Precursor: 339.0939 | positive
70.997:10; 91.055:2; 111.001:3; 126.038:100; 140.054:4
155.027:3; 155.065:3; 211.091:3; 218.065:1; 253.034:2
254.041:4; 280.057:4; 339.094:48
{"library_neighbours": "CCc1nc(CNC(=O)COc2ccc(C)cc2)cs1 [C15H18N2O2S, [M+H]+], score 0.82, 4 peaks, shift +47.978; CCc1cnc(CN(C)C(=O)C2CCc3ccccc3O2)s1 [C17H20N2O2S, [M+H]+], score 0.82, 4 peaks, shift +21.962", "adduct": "[M+H]+", "formula": "C16H19ClN2O2S", "rdbe": "8", "smiles": "C(=O)(C(C)Oc1cccc(Cl)c1)N(C)Cc1csc(CC)n1", "instrument": "Bruker timsTOF Pro 2", "collision_energy": "20/40/60 eV combined", "ccs": "169.8"}
